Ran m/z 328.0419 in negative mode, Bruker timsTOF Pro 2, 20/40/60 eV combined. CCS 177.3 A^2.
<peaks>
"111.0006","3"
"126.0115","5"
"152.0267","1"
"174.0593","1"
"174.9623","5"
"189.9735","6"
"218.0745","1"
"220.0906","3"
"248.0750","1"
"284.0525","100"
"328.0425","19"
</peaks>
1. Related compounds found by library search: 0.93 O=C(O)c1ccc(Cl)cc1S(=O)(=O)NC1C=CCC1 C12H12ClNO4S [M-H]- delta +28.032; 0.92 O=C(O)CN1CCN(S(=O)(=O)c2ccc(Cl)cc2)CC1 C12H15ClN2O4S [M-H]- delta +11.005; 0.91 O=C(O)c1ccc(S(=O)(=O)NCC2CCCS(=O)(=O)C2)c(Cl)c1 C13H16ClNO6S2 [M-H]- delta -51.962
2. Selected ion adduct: [M-H]-
3. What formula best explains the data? C14H16ClNO4S
4. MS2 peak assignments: 284.0525 C13H15ClNO2S-, 189.9735 C6H5ClNO2S-, 174.9623 C6H4ClO2S-
5. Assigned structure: O=C(O)c1ccc(S(=O)(=O)NC2CCCC3CC32)c(Cl)c1
